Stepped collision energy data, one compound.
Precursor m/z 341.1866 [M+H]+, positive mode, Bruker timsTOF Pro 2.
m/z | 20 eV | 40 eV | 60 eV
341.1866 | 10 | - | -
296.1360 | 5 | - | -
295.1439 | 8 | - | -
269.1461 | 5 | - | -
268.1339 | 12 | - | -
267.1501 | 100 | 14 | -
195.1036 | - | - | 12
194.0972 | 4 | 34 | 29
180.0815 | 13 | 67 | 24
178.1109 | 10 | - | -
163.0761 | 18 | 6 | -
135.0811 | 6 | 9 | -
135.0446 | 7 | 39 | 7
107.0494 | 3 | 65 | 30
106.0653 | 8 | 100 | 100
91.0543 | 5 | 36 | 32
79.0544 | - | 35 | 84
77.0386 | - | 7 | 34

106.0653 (C7H8N+) becomes the base peak at high energy, while 267.1501 (C17H19N2O+) holds that role at low energy.
FRAGMENTS	268.1339 C17H18NO2+; 267.1501 C17H19N2O+; 194.0972 C14H12N+; 180.0815 C13H10N+; 163.0761 C10H11O2+; 135.0446 C8H7O2+; 107.0494 C7H7O+; 106.0653 C7H8N+
FORMULA	C20H24N2O3
SMILES	CCOC(=O)C(Nc1ccc(CC(=O)N(C)C)cc1)c1ccccc1
